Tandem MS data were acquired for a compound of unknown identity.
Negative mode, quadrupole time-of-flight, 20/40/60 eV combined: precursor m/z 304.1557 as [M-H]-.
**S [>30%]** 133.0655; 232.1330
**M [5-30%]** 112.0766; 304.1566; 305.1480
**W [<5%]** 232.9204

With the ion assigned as [M-H]-, the free molecule has mass 304.1557 + 1.0073 = 305.1630.
formula_candidates=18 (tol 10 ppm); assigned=C17H23NO4; error=+0.9 ppm; rdbe=7
Fragment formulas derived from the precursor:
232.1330 C14H18NO2-, loss of C3H4O2
133.0655 C9H9O-, loss of C8H13NO3
112.0766 C6H10NO-, loss of C11H12O3
The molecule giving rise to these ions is Cc1ccc(C2OCCCC2C(=O)N(C)CCC(=O)O)cc1 (C17H23NO4).
